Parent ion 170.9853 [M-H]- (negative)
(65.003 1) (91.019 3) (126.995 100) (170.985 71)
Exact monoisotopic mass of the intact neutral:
171.9927
Molecular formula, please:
C7H5ClO3
What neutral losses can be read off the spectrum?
CO2 (carbon dioxide) to 126.995
What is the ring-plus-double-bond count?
5
Chemical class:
Benzenoids > Benzene and substituted derivatives > Benzoic acids and derivatives
Which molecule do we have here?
4-Chlorosalicylic acid
Deduced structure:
O=C(O)c1ccc(Cl)cc1O
Which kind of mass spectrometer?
Orbitrap ID-X, MSn scans merged into one pseudo-MS2
Energy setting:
NCE 20/30/40/60 merged
